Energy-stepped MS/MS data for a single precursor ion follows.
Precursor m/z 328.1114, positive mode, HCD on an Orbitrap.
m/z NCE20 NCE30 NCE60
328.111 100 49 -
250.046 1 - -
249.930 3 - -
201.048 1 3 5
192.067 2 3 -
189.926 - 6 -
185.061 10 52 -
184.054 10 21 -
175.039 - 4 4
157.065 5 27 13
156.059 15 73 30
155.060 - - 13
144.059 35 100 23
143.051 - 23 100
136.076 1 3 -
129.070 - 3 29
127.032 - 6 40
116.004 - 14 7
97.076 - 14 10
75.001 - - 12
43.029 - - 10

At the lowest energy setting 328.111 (C17H18N3O2S+) is the base peak; at the highest, 143.051 (C5H9N3S+) is.
1. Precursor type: [M+H]+
2. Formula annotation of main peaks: 185.061 C7H11N3OS+; 184.054 C7H10N3OS+; 157.065 C11H9O+; 156.059 C6H10N3S+; 144.059 C5H10N3S+; 143.051 C5H9N3S+; 129.070 C10H9+; 127.032 C5H7N2S+
3. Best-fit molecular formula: C17H17N3O2S
4. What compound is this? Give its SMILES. CC(C)c1nnc(NC(=O)COc2ccc3ccccc3c2)s1
